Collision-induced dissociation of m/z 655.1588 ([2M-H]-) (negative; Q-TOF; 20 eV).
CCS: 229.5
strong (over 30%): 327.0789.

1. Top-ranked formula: C12H16N4O5S
